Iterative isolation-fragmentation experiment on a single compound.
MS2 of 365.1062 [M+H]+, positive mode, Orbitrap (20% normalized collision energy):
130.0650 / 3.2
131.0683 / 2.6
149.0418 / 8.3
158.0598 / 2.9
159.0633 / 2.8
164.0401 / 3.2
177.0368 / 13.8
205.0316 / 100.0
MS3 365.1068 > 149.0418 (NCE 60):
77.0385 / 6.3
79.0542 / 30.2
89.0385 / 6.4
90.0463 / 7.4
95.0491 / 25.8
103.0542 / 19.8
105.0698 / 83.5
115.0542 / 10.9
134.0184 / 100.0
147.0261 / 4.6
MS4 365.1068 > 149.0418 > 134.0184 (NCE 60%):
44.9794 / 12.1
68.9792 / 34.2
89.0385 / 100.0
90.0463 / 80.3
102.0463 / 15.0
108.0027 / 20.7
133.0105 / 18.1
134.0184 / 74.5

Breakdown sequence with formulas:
C19H17N4O2S+ -(C10H8N4O2)-> C9H9S+ -(CH3)-> C8H6S+
Formula: C19H16N4O2S
Smiles: C(Sc1nnnn1-c1ccc(C)cc1)c1cc(=O)oc2cc(C)ccc12
